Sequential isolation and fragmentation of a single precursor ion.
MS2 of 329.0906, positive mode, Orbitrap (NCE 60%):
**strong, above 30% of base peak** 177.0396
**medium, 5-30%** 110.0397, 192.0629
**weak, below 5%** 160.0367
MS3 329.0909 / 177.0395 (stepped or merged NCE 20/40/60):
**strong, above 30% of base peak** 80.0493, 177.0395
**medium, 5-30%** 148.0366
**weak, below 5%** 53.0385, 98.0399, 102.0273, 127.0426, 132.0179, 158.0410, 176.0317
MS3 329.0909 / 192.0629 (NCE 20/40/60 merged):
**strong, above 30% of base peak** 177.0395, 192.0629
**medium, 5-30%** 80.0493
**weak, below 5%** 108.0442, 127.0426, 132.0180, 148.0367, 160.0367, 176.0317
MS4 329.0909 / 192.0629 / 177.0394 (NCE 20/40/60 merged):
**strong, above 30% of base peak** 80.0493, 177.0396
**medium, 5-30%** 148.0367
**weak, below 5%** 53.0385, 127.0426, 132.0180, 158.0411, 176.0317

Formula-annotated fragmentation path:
C15H13F4N2O2+, minus C8H7FNO gives C7H6F3NO+
C15H13F4N2O2+, minus C7H4FNO gives C8H9F3NO+, minus CH3 gives C7H6F3NO+
Ionization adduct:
[M+H]+
Elemental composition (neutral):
C15H12F4N2O2
Structure, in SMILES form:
COc1ccc(C(F)(F)F)cc1NC(=O)Nc1ccccc1F
